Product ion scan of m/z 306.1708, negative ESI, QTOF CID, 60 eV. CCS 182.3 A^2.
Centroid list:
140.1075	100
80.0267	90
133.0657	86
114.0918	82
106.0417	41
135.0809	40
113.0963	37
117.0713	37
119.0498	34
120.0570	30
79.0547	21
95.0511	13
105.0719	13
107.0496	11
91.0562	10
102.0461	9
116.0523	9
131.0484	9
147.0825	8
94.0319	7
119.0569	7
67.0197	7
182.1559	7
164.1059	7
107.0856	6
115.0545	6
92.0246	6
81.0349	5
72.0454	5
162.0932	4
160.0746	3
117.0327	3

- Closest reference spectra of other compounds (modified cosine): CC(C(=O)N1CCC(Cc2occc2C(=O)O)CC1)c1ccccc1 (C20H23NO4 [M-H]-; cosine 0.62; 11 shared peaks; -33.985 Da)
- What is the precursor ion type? [M-H]-
- Exact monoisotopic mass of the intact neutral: 307.1784
- Formulas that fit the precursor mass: C15H27F2NOS (-0.2 ppm), C17H25NO4 (-0.9 ppm), C11H26N5O3P (+2.4 ppm), C14H26FNO5 (-4.6 ppm), C10H22F5N5 (-4.8 ppm); 15 CHNOPSFCl formulas within 10 ppm
- Give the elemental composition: C17H25NO4
- How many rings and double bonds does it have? 6
- Groups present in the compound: carboxylic acid; amide; piperidine; furan
- Resolved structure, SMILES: CC(C)C(C)C(=O)N1CCC(Cc2occc2C(=O)O)CC1
